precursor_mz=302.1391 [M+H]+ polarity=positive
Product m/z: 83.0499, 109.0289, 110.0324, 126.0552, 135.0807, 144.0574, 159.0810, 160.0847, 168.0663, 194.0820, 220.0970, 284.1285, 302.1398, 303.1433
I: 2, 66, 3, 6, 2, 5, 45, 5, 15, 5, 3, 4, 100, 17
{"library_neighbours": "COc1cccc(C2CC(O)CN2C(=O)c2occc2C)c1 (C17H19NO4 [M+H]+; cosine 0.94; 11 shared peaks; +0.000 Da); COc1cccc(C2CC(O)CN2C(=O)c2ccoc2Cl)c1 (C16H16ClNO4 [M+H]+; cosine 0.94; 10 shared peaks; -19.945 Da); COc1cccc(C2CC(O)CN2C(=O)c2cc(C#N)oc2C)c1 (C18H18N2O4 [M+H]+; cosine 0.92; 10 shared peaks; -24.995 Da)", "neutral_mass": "301.1314", "candidate_formulas": "C17H19NO4 (+1.4 ppm), C10H16F5N5 (-2.5 ppm), C10H24FN3O2S2 (+8.1 ppm); 32 CHNOPSFCl formulas within 10 ppm", "formula": "C17H19NO4", "fragments": "284.1285 C17H18NO3+, 220.0970 C12H14NO3+, 194.0820 C10H12NO3+, 168.0663 C8H10NO3+, 159.0810 C11H11O+, 144.0574 C10H8O+, 126.0552 C6H8NO2+, 109.0289 C6H5O2+", "groups": "amide; alcohol; methoxy; benzene ring; pyrrolidine; furan", "smiles": "COc1cccc(C2CC(O)CN2C(=O)c2coc(C)c2)c1", "instrument": "Bruker timsTOF Pro 2", "collision_energy": "20 eV", "ccs": "169.8"}
